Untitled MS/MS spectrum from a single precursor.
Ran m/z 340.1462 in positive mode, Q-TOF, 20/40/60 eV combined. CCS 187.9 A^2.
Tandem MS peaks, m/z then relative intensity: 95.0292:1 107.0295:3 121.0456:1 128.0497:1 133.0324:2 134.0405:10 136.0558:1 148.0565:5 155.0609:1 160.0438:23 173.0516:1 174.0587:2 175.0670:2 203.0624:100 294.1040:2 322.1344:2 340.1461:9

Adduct [M+H]+ -> M = 340.1462 - 1.0073 = 339.1389 Da
Accurate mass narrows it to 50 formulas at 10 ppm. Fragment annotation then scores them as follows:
C16H19F2N3O3 -1.5 ppm, 99%
C19H18FN3O2 +1.8 ppm, 100%
C14H19ClFN7 +4.3 ppm, 99%
C12H15F2N9O +6.4 ppm, 100%
C16H22FN3O2S -8.1 ppm, 98%
The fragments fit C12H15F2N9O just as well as C19H18FN3O2, but the true formula is C19H18FN3O2 (+1.8 ppm, RDBE 12).
Interpreting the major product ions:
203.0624 C11H8FN2O+, loss of C8H11NO
160.0438 C9H5FN2+, loss of C10H14NO2
Confirmed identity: N-(4-ethoxyphenyl)-1-(4-fluorophenyl)-5-methyl-1H-pyrazole-3-carboxamide, C19H18FN3O2, CCOc1ccc(NC(=O)c2cc(C)n(-c3ccc(F)cc3)n2)cc1
